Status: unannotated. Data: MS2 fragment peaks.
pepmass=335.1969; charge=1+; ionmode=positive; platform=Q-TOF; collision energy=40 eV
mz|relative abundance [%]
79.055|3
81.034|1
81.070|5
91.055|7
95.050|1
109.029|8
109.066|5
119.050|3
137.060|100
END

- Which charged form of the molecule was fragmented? [M+H]+
- What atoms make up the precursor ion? C18H27N2O4+
- Formula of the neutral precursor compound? C18H26N2O4
- RDB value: 7
- What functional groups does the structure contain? amide, piperidine, furan
- Molecule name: (2R,3S)-2-[1-(2-propylfuran-3-carbonyl)piperidin-4-yl]oxolane-3-carboxamide
- In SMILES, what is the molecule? CCCc1occc1C(=O)N1CCC(C2OCCC2C(N)=O)CC1
